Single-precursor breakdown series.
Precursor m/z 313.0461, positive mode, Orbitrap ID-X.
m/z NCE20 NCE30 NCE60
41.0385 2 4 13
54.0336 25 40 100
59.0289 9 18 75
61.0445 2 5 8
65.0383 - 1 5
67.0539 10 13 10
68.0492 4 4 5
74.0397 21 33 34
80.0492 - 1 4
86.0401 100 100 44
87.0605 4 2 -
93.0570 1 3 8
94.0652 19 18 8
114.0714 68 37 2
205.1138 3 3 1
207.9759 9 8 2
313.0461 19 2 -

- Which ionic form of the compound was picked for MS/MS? [M+H]+
- Neutral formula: C12H14BrFN4
- Annotation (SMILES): FCCCNCc1cn(-c2ccccc2Br)nn1
